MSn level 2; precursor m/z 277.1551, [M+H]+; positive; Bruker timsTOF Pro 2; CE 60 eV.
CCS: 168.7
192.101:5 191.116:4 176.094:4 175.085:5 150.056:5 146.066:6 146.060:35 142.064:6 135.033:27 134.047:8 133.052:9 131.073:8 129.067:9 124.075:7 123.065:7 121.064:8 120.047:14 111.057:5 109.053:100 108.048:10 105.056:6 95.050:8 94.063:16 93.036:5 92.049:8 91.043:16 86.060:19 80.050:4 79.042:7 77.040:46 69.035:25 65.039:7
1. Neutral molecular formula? C15H20N2O3
2. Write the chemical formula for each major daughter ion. 146.060 C9H8NO+, 135.033 C7H5NO2+, 109.053 C6H7NO+, 77.040 C6H5+, 69.035 C4H5O+
3. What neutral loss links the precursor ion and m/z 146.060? C6H13NO2
4. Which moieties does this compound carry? amide; methoxy; benzene ring
5. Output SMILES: COc1ccccc1NC(=O)CCCNC(=O)C1CC1
